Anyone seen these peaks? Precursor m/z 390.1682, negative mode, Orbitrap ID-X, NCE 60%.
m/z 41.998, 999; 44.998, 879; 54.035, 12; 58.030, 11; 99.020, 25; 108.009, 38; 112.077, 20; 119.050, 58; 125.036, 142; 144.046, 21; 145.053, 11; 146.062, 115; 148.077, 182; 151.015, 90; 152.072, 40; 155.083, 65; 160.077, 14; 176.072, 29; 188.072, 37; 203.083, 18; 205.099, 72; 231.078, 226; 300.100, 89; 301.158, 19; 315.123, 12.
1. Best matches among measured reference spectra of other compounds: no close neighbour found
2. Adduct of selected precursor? [M+HCOO]-
3. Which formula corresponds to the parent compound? C18H23N3O4
4. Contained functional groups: amide, imide, phenol, urea, benzene ring
5. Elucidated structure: CCC1(CC)NC(=O)N(CC(=O)N2CCc3ccc(O)cc3C2)C1=O
